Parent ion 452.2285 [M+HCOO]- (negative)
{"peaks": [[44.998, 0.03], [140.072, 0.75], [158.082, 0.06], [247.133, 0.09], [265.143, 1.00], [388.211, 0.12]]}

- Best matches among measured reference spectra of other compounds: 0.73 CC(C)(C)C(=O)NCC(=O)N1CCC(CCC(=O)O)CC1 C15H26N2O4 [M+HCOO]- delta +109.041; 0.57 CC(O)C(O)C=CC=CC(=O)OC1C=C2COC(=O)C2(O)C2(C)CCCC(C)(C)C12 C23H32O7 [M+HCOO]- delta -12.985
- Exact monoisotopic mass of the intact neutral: 407.2308
- Which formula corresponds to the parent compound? C22H33NO6
- Which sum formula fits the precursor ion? C23H34NO8-
- Give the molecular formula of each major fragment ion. 265.143 C15H21O4-; 247.133 C15H19O3-; 158.082 C7H12NO3-; 140.072 C7H10NO2-
- Structural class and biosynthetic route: Terpenoids; Sesquiterpenoids; Drimane sesquiterpenoids
- SMILES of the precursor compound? C(NC(C)=O)(C(=O)OC1CCC(C)(C)C2CC=C3C(=O)OCC3(O)C12C)C(C)C
- Assigned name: Berkedrimane B
- Instrument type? Orbitrap ID-X
- Collision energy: 20% (normalized)
